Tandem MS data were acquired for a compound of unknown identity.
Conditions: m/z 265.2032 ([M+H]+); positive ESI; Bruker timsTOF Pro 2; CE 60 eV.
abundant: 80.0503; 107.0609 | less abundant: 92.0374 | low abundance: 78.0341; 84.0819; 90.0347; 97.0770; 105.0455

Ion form [M+H]+; neutral M computed as 265.2032 - 1.0073 = 264.1959.
Within 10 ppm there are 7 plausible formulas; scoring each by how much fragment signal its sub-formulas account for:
C11H25FN4O2 -0.9 ppm, 32%
C12H29N2O2P -2.8 ppm, 2%
C14H24N4O +3.5 ppm, 100%
C7H21FN10 +9.3 ppm, 15%
Fragment-based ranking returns C14H24N4O; error = +3.5 ppm, RDBE = 5.
Fragments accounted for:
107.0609 C6H7N2+, loss of C8H18N2O
105.0455 C6H5N2+, loss of C8H20N2O
92.0374 C5H4N2+, loss of C9H21N2O
80.0503 C5H6N+, loss of C9H19N3O
Conclusion: 1-{4-[(6-aminopyridin-3-yl)methyl]-2-methylpiperazin-1-yl}propan-2-ol, C14H24N4O, CC(O)CN1CCN(Cc2ccc(N)nc2)CC1C.
